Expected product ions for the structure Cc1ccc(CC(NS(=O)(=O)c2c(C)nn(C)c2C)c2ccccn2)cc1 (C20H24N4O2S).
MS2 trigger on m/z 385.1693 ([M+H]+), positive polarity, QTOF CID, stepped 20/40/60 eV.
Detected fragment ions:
196.1129 100 C14H14N+
275.0855 87 C14H15N2O2S+
194.0971 43 C14H12N+
181.0893 42 C13H11N+
111.0921 31 C6H11N2+
105.0702 21 C8H9+
180.0815 21 C13H10N+
385.1696 20 C20H25N4O2S+
209.1080 6 C14H13N2+
277.0835 6
173.0385 5
193.0897 4 C14H11N+
